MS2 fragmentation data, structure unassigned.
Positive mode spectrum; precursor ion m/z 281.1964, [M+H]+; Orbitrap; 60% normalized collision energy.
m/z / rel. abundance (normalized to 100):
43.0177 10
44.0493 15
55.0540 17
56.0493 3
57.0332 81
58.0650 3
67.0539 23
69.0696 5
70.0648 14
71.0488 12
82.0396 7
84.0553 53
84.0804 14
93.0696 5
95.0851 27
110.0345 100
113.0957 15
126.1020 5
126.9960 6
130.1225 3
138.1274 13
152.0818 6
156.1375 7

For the [M+H]+ case the neutral comes to 281.1964 - 1.0073 = 280.1891 Da.
With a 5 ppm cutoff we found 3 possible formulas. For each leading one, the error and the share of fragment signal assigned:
C9H25ClN8 +0.2 ppm, 40%
C13H28O6 +1.9 ppm, 0%
C14H24N4O2 -2.9 ppm, 99%
Peak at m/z 57.0332: consistent with C3H5O+ from C14H24N4O2, impossible for C9H25ClN8.
Most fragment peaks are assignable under C14H24N4O2, so it is kept (-2.9 ppm, RDBE 5).
Assigned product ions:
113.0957 C7H13O+, loss of C7H12N4O
110.0345 C4H4N3O+, loss of C10H21NO
95.0851 C7H11+, loss of C7H14N4O2
84.0804 C5H10N+, loss of C9H15N3O2
84.0553 C3H6N3+, loss of C11H19NO2
67.0539 C5H7+, loss of C9H18N4O2
57.0332 C3H5O+, loss of C11H20N4O
55.0540 C4H7+, loss of C10H18N4O2
44.0493 C2H6N+, loss of C12H19N3O2
Substructure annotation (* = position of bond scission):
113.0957 *C(C)C1CCCCO1
110.0345 *C(=O)Nc1ccn(*)n1
84.0553 *Nc1ccn(*)n1
57.0332 *CCCO*
This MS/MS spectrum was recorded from O1CCCCC1C(C)NC(=O)Nc1ccn(C(C)C)n1, which has the formula C14H24N4O2.
